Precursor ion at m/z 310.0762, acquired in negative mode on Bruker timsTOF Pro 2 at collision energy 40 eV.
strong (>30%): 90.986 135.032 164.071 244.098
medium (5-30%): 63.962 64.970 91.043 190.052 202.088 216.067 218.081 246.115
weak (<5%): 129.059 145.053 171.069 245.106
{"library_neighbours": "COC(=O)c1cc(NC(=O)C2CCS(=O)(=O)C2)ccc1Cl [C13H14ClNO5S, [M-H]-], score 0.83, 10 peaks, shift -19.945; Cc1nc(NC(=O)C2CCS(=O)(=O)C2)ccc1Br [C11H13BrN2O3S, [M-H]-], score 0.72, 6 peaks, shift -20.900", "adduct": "[M-H]-", "formula": "C14H17NO5S", "smiles": "CCOC(=O)c1ccc(NC(=O)C2CCS(=O)(=O)C2)cc1"}
